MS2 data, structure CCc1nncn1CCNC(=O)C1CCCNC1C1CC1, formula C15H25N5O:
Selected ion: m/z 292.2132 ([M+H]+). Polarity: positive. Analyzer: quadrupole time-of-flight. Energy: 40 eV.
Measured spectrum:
Abundant, 30-100%: 126.092 [C7H12NO+] | Less abundant, 5-30%: 98.097 [C6H12N+] 112.076 [C6H10NO+] | Low abundance, 0-5%: 195.150 [C11H19N2O+] 125.108 [C7H13N2+] 152.108 [C9H14NO+]
